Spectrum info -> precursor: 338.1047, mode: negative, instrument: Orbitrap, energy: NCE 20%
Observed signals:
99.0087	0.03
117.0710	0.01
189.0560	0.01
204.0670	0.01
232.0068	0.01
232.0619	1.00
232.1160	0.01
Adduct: [M-H]-. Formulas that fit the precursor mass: C10H19F2N7S2 (+2.5 ppm), C10H19FN5O5P (+3.5 ppm), C19H17NO5 (+3.8 ppm); 33 CHNOPSFCl formulas within 5 ppm. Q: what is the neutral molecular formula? C19H17NO5. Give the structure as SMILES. COC(=O)c1ccc(NC(=O)C2CC(=O)OC2c2ccccc2)cc1. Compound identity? methyl 4-[(5-oxo-2-phenyloxolane-3-carbonyl)amino]benzoate.
